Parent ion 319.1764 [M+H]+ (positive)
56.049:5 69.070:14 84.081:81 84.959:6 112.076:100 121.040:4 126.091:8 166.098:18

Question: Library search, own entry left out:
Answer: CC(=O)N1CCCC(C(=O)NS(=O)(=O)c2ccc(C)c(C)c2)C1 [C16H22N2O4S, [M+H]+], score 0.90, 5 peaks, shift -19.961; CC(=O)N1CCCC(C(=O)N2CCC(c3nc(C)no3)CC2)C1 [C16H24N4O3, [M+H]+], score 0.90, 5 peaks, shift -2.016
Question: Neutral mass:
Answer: 318.1692
Question: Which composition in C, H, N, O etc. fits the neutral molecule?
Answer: C16H22N4O3
Question: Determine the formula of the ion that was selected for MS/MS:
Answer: C16H23N4O3+
Question: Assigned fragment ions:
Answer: 166.098 C8H12N3O+, 112.076 C6H10NO+, 84.081 C5H10N+
Question: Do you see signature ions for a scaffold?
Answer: 84.081 = tetrahydropyridinium (piperidine type)
Question: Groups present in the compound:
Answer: amide, pyridine, piperidine
Question: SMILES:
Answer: CC(=O)N1CCCC(C(=O)Nc2cc(C(=O)N(C)C)ccn2)C1
Question: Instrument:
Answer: Orbitrap ID-X
Question: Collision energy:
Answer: NCE 60
